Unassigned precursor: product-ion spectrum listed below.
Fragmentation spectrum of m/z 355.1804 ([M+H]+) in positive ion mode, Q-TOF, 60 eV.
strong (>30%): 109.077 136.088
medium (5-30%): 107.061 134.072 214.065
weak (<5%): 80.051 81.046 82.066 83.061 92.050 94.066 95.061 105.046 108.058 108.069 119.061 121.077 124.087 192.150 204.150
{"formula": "C16H26N4O3S", "name": "N-(3-cyclobutylpropyl)-5-methanesulfonyl-1-methyl-1H,4H,5H,6H,7H-pyrazolo[4,3-c]pyridine-4-carboxamide", "smiles": "C(CCNC(=O)C1c2cnn(C)c2CCN1S(C)(=O)=O)C1CCC1"}
